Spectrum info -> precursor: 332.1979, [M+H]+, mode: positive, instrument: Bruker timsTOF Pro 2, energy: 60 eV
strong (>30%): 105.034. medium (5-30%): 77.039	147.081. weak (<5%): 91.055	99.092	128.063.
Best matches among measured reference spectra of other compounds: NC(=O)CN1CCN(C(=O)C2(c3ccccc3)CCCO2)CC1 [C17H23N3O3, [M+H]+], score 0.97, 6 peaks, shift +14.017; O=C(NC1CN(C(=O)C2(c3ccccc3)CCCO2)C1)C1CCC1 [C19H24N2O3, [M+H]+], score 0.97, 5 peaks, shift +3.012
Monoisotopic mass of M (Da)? 331.1896
Which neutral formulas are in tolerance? C18H25N3O3 (+3.1 ppm), C14H29F3NO2P (+5.5 ppm), C13H25F4N3O2 (+7.0 ppm), C11H22FN9O2 (+7.8 ppm), C18H28ClF2N (+8.4 ppm); 24 CHNOPSFCl formulas within 10 ppm
Deduce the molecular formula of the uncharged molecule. C18H25N3O3
Composition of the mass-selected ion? C18H26N3O3+
Which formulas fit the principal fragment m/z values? 147.081 C10H11O+; 105.034 C7H5O+; 77.039 C6H5+
Which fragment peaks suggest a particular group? 77.039 = phenyl
What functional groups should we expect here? amide, tertiary amine, benzene ring, piperazine
Tentative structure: C(C(=O)NC)N1CCN(C(=O)C2(c3ccccc3)CCCO2)CC1
